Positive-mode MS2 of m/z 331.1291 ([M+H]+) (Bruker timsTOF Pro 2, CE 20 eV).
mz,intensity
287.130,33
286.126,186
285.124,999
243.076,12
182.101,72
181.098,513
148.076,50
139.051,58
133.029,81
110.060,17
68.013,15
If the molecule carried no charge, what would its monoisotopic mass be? 330.1216. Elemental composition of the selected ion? C17H19N2O5+. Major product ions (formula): 285.124 C16H17N2O3+, 181.098 C9H13N2O2+, 133.029 C8H5O2+. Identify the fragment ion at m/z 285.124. C16H17N2O3+. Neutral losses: CH2O2 (formic acid (or H2O + CO)) to 285.124. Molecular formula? C17H18N2O5. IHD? 10. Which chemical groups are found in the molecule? carboxylic acid, amide, benzene ring. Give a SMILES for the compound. CC(C)c1cc(C(=O)N2CCOc3ccccc3C2C(=O)O)on1. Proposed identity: 4-[3-(propan-2-yl)-1,2-oxazole-5-carbonyl]-2,3,4,5-tetrahydro-1,4-benzoxazepine-5-carboxylic acid.
